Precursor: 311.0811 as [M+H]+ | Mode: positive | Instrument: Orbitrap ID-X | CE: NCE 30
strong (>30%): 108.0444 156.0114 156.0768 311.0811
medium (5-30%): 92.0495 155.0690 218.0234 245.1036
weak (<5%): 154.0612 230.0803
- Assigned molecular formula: C12H14N4O4S
- Write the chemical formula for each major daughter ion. 218.0234 C6H8N3O4S+, 156.0768 C6H10N3O2+, 156.0114 C6H6NO2S+, 155.0690 C6H9N3O2+, 92.0495 C6H6N+
- rdbe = 8
- Key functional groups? methoxy, aniline nitrogen, sulfonamide, benzene ring, pyrimidine
- Molecular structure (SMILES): COc1cc(NS(=O)(=O)c2ccc(N)cc2)nc(OC)n1
- Name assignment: sulfadimethoxine
